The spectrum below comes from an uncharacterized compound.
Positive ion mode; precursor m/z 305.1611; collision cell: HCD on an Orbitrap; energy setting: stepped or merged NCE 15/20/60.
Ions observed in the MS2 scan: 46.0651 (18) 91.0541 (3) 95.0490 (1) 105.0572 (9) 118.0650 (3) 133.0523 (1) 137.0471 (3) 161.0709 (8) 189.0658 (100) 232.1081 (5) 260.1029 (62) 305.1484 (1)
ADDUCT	[M+H]+
FORMULA	C15H20N4O3
SMILES	CC(NC(=O)c1ccc(N2CCNC2=O)cc1)C(=O)N(C)C
